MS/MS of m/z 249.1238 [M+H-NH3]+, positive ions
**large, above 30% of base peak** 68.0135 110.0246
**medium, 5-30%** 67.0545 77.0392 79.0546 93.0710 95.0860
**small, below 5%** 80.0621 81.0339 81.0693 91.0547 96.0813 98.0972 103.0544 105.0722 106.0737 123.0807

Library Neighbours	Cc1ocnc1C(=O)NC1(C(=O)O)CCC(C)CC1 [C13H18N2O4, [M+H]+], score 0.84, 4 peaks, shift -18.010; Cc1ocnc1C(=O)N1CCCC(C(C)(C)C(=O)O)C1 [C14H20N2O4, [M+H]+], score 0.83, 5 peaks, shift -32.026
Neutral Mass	265.1426
Formula	C13H19N3O3
Groups	amide
Smiles	Cc1ocnc1C(=O)NC1(CC(N)=O)CCCCC1
Instrument	Bruker timsTOF Pro 2
Collision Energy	60 eV
Ccs	152.3
